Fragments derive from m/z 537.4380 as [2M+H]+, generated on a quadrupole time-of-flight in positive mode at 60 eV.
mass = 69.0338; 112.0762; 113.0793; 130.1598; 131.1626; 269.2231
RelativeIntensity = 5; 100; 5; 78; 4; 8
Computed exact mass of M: 268.2151
Any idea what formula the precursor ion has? C30H57N4O4+
What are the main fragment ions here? 269.2231 C15H29N2O2+, 130.1598 C8H20N+, 112.0762 C6H10NO+, 69.0338 C4H5O+
What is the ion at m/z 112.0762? C6H10NO+
Neutral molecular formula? C15H28N2O2
How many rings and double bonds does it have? 3
Detected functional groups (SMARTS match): amide, lactam
Can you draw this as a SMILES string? CCCCN(CCCC)C(=O)C1CC(C)CC(=O)N1
Name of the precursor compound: (2S,4S)-N,N-dibutyl-4-methyl-6-oxopiperidine-2-carboxamide
